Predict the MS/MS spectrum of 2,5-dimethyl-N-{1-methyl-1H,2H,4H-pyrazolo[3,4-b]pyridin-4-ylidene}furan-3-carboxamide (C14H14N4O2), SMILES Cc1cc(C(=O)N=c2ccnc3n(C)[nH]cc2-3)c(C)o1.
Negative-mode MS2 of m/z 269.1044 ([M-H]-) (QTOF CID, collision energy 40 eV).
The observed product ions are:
147.0678 (100, C7H7N4-), 132.0438 (26), 131.0366 (6, C6H3N4-), 146.0722 (2), 120.0570 (2)
